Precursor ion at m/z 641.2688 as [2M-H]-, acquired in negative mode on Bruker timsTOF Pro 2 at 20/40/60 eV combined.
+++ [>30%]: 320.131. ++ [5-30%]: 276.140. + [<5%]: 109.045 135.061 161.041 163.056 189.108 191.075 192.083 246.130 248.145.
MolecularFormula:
C17H20FNO4
Suggested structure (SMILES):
O=C(O)CN(C(=O)C1CC1c1cccc(F)c1)C1CCOCC1
